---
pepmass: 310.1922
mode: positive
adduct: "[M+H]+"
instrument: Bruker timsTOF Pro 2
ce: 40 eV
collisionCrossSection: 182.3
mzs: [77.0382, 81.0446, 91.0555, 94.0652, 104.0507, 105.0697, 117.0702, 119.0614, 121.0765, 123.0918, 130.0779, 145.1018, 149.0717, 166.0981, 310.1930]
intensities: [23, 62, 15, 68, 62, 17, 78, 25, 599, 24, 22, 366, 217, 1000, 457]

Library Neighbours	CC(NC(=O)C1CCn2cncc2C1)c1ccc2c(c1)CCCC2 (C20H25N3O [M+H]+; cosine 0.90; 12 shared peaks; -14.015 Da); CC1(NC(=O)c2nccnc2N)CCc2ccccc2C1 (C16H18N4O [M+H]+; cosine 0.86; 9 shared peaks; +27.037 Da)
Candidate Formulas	C19H23N3O (+2.6 ppm), C11H27N5O3S (+4.7 ppm), C13H28ClN3O3 (+9.7 ppm); 15 CHNOPSFCl formulas within 10 ppm
Formula	C19H23N3O
Rdbe	10
Smiles	CC1CCC(NC(=O)C2CCn3cncc3C2)c2ccccc21
